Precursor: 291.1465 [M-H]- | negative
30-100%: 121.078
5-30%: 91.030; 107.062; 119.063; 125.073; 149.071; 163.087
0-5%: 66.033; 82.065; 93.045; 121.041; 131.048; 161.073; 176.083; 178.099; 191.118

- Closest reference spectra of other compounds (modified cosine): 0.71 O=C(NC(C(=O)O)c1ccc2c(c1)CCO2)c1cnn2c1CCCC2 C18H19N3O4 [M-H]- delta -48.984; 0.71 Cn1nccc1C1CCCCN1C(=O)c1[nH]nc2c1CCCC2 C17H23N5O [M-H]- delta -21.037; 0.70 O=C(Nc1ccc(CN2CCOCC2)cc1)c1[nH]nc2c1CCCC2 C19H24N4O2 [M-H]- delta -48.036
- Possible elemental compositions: C14H20N4O3 (+0.8 ppm), C8H21N8O2P (+4.3 ppm), C12H17FN8 (-7.7 ppm); 15 CHNOPSFCl formulas within 10 ppm
- What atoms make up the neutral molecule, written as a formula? C14H20N4O3
- Product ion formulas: 149.071 C8H9N2O-, 125.073 C6H9N2O-, 121.078 C7H9N2-, 119.063 C7H7N2-, 91.030 C5H3N2-
- From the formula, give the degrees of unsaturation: 7
- Structural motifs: amide; alcohol; piperidine; pyrazole
- Annotation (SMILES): NC(=O)C1(O)CCCN(C(=O)c2[nH]nc3c2CCCC3)C1
- Instrument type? Bruker timsTOF Pro 2
- Which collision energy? 60 eV
- CCS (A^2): 180.8
